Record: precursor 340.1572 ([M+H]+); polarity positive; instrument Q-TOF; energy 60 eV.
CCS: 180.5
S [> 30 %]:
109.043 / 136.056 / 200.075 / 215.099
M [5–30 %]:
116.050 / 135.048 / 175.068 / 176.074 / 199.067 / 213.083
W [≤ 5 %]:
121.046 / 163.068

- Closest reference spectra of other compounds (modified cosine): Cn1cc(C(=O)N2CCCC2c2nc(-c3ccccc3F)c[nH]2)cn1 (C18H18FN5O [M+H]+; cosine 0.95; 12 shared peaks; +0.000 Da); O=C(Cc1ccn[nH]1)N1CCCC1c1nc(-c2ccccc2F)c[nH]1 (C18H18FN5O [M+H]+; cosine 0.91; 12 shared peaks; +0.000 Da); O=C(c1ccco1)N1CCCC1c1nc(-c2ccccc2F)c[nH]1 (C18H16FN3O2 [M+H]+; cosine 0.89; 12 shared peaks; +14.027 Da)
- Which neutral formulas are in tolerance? C10H20ClF2N9 (+0.3 ppm), C18H18FN5O (+1.1 ppm), C10H22FN7O3S (+3.1 ppm); 42 CHNOPSFCl formulas within 10 ppm
- Which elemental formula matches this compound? C18H18FN5O
- Can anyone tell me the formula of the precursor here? C18H19FN5O+
- Write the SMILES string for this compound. Cn1cnc(C(=O)N2CCCC2c2nc(-c3ccccc3F)c[nH]2)c1
- Compound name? 4-(2-fluorophenyl)-2-[1-(1-methyl-1H-imidazole-4-carbonyl)pyrrolidin-2-yl]-1H-imidazole
